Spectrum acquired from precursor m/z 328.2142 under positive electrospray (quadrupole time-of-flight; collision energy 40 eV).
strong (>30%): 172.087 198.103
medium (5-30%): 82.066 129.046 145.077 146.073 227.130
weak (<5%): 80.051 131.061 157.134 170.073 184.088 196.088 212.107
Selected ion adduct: [M+H]+. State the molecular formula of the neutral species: C18H25N5O. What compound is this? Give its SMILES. CCC(C)NC(=O)CN1CCN(c2cnc3ccccc3n2)CC1.
